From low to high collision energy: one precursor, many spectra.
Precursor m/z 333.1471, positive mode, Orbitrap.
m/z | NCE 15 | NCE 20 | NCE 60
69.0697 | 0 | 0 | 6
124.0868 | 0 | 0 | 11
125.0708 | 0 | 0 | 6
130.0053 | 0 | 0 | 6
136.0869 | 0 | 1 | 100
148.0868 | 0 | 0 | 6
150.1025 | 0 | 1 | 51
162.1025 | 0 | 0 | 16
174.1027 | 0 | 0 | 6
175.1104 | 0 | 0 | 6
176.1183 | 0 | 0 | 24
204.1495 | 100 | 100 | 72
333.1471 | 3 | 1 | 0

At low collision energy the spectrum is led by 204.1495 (C12H18N3+); at high energy, 136.0869 (C7H10N3+) takes over.
adduct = [M+H]+
fragments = 204.1495 C12H18N3+; 176.1183 C10H14N3+; 162.1025 C9H12N3+; 150.1025 C8H12N3+; 136.0869 C7H10N3+; 124.0868 C6H10N3+
formula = C17H21ClN4O
smiles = c1nc(N2CCC(COc3ccncc3Cl)CC2)ncc1CC
name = 2-(4-{[(3-chloropyridin-4-yl)oxy]methyl}piperidin-1-yl)-5-ethylpyrimidine
